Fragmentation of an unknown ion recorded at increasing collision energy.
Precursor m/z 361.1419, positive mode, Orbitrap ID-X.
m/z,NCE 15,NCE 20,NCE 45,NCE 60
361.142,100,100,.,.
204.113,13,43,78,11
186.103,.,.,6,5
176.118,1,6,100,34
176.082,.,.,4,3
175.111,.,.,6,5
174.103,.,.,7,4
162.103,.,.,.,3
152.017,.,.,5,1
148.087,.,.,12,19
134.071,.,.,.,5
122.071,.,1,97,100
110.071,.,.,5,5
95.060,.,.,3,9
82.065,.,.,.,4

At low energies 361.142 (C18H22ClN4O2+) dominates the spectrum; 122.071 (C6H8N3+) does so at high energies.
1. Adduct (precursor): [M+H]+
2. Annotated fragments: 204.113 C11H14N3O+; 176.118 C10H14N3+; 148.087 C8H10N3+; 122.071 C6H8N3+
3. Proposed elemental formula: C18H21ClN4O2
4. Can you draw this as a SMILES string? COc1ccc(Cl)cc1NC(=O)C1CCN(c2ccc(C)nn2)CC1
